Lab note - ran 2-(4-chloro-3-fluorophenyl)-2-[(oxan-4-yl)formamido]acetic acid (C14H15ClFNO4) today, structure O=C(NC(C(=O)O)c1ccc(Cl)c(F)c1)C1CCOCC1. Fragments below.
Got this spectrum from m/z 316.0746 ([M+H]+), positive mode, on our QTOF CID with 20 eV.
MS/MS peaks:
strong (>30%): 85.0653 [C5H9O+] 113.0602 [C6H9O2+] 204.0228 [C8H8ClFNO2+]
medium (5-30%): 67.0548 [C5H7+] 158.0171 [C7H6ClFN+] 186.9962 [C8H5ClFO2+] 270.0695 [C13H14ClFNO2+] 316.0754 [C14H16ClFNO4+]
